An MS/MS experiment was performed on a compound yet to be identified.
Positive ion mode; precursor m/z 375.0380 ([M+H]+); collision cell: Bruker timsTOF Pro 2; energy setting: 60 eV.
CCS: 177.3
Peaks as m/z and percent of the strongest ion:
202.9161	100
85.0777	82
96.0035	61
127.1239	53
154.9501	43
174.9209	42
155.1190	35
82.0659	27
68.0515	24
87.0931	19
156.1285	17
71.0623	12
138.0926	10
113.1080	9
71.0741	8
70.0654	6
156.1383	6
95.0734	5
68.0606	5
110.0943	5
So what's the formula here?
C14H19BrN2O3S
Common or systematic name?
1-[(3R)-3-aminopyrrolidin-1-yl]-2-(4-bromobenzenesulfonyl)-2-methylpropan-1-one
Structure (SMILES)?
CC(C)(C(=O)N1CCC(N)C1)S(=O)(=O)c1ccc(Br)cc1
